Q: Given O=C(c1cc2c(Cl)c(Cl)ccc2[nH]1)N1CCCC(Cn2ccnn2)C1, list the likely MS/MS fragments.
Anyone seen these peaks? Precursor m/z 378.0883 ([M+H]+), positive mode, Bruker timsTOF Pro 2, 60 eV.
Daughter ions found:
211.9673 <55%> [C9H4Cl2NO+] | 197.9882 <10%> | 183.9722 <72%> [C8H4Cl2N+] | 163.0185 <3%> | 156.9614 <100%> | 127.0370 <5%> | 98.0971 <11%> [C6H12N+] | 96.0816 <3%> [C6H10N+] | 79.0549 <2%> [C6H7+]
